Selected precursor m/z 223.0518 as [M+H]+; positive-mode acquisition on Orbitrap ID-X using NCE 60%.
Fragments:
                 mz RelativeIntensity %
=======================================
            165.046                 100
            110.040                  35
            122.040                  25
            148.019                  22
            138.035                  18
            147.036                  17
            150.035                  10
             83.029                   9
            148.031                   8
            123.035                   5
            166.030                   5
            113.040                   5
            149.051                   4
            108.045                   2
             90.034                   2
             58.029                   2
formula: C10H7FN2O3
rdbe: 8
name: 2-(6-fluoro-4-oxo-3,4-dihydroquinazolin-3-yl)acetic acid
smiles: O=C(O)Cn1cnc2ccc(F)cc2c1=O
